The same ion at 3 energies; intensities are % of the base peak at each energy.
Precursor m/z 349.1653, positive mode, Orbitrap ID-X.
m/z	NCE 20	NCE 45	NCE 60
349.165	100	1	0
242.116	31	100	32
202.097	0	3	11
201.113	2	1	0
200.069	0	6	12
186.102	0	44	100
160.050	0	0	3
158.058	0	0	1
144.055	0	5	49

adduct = [M+H]+
fragments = 200.069 C10H8N4O+
formula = C20H20N4O2
smiles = CCCn1cnc2cc(-c3noc(COc4cccc(C)c4)n3)ccc21
name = 5-{5-[(3-METHYLPHENOXY)METHYL]-1,2,4-OXADIAZOL-3-YL}-1-PROPYL-1H-1,3-BENZODIAZOLE
